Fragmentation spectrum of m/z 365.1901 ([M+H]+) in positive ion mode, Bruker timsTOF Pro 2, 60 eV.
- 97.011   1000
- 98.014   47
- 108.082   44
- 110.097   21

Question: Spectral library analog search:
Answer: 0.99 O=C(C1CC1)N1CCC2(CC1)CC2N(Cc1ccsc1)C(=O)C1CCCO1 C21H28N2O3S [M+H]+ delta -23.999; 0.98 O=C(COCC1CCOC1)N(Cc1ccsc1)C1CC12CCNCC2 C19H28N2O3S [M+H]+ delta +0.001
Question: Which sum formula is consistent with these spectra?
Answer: C19H28N2O3S
Question: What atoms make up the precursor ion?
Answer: C19H29N2O3S+
Question: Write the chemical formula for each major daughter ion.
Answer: 108.082 C7H10N+, 97.011 C5H5S+
Question: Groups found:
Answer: amide; secondary amine; piperidine; thiophene
Question: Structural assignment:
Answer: O=C(COC1CCOCC1)N(Cc1ccsc1)C1CC12CCNCC2
